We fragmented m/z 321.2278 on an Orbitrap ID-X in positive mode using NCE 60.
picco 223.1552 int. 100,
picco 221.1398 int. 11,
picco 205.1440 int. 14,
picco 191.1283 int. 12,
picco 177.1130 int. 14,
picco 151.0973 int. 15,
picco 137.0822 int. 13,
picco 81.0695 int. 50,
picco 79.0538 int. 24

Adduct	[M+H]+
Candidate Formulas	C12H29ClN8 (+0.5 ppm), C17H36OS2 (-0.7 ppm), C16H32O6 (+2.0 ppm), C17H28N4O2 (-2.2 ppm), C10H25FN10O (+2.6 ppm); 6 CHNOPSFCl formulas within 5 ppm
Formula	C17H28N4O2
Fragments	223.1552 C11H19N4O+; 177.1130 C9H13N4+; 151.0973 C7H11N4+; 81.0695 C6H9+; 79.0538 C6H7+
Smiles	CN(CC1(O)CCCC1)c1cc(N2CCCC(CO)C2)ncn1
